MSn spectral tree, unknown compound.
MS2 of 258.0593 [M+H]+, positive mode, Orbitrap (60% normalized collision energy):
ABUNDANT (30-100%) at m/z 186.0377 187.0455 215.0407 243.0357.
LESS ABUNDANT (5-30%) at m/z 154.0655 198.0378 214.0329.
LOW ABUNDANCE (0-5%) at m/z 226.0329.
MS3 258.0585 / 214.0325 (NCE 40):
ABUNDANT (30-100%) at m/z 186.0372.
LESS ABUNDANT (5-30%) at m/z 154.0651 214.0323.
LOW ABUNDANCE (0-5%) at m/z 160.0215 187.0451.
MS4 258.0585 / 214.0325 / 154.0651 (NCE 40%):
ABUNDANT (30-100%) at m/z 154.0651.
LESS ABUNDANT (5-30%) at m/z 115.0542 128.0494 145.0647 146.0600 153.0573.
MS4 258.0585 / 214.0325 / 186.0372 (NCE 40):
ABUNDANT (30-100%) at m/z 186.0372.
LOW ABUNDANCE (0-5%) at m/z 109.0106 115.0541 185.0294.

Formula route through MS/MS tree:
C14H12NO2S+, minus C2H4O gives C12H8NOS+, minus COS gives C11H8N+
C14H12NO2S+, minus C2H4O gives C12H8NOS+, minus CO gives C11H8NS+
1. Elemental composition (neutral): C14H11NO2S
2. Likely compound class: Benzenoids > Phenols > Methoxyphenols
3. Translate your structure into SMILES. COc1cc(-c2nc3ccccc3s2)ccc1O
